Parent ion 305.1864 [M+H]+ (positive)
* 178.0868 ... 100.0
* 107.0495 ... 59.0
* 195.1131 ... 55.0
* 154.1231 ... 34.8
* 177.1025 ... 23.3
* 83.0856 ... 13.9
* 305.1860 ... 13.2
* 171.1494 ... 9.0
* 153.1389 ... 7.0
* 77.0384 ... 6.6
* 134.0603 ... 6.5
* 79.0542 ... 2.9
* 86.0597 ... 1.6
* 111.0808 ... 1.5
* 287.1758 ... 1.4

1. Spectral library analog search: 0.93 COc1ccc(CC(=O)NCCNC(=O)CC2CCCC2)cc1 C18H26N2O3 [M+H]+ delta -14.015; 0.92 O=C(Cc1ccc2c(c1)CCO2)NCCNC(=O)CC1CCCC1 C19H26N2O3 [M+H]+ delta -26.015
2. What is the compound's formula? C17H24N2O3
3. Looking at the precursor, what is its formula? C17H25N2O3+
4. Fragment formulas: 195.1131 C10H15N2O2+; 178.0868 C10H12NO2+; 177.1025 C10H13N2O+; 154.1231 C9H16NO+; 107.0495 C7H7O+
5. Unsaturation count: 7
6. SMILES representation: O=C(Cc1cccc(O)c1)NCCNC(=O)CC1CCCC1
7. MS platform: Bruker timsTOF Pro 2
8. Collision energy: stepped 20/40/60 eV
9. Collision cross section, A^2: 182.9
